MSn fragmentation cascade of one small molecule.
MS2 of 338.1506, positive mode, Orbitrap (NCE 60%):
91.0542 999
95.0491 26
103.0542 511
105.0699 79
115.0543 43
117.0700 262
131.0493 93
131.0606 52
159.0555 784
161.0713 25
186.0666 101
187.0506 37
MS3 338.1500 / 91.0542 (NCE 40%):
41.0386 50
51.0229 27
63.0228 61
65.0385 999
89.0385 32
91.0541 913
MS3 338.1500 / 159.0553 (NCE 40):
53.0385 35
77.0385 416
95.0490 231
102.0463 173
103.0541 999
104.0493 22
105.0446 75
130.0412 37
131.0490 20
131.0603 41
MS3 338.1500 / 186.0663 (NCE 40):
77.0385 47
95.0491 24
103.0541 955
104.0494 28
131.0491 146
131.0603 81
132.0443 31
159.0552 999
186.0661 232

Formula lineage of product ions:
C19H20N3O3+, minus C12H13N3O3 gives C7H7+
C19H20N3O3+, minus C10H13NO2 gives C9H7N2O+
C19H20N3O3+, minus C9H12O2 gives C10H8N3O+
Adduct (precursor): [M+H]+. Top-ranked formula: C19H19N3O3. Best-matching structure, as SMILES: O=C(Cc1n[nH]c(=O)c2ccccc12)NC(CO)Cc1ccccc1.
